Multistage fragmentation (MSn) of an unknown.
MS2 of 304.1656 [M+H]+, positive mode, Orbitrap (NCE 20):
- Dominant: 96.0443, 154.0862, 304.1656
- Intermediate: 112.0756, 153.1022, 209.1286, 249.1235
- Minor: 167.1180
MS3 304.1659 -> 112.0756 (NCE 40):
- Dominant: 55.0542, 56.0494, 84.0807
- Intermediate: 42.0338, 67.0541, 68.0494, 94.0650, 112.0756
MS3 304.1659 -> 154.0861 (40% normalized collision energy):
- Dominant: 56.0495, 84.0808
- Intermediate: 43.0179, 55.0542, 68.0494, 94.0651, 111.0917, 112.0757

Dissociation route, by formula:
C16H22N3O3+ -(C10H12N2O2)-> C6H10NO+
C16H22N3O3+ -(C8H10N2O)-> C8H12NO2+
- Elemental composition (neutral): C16H21N3O3
- 2D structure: CC(=O)N1CCC(C(=O)N2CC(Oc3ccncc3)C2)CC1
